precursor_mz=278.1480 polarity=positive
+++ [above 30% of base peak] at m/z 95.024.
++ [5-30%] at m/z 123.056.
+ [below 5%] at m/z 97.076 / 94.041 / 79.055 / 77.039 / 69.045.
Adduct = [M+H]+
Candidate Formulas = C12H18F3N3O (+1.9 ppm), C10H15N9O (+2.8 ppm), C8H20N7O2P (-3.2 ppm), C15H17F2N3 (+6.0 ppm), C14H19N3O3 (-6.9 ppm); 11 CHNOPSFCl formulas within 10 ppm
Formula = C12H18F3N3O
Rdbe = 4
Name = 1-ethyl-N-(1,1,1-trifluoro-3,3-dimethylbutan-2-yl)-1H-pyrazole-4-carboxamide
Smiles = CCn1cc(C(=O)NC(C(C)(C)C)C(F)(F)F)cn1
Instrument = Bruker timsTOF Pro 2
Collision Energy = 60 eV
Ccs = 161.0
